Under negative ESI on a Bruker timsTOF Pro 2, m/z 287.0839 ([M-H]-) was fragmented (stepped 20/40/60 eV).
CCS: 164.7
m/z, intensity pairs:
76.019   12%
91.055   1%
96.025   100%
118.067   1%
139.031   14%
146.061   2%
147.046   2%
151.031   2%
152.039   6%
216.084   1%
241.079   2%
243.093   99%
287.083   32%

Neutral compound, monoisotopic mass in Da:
288.0910
Which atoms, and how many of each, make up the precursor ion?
C15H12FN2O3-
What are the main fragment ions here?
243.093 C14H12FN2O-; 139.031 C6H4FN2O-; 96.025 C5H3FN-
Any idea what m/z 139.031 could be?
C6H4FN2O-
Can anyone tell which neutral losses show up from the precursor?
CO2 (carbon dioxide) to 243.093
What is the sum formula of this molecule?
C15H13FN2O3
Unsaturation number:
10
Structure, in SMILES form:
O=C(NC(Cc1ccccc1)C(=O)O)c1cncc(F)c1
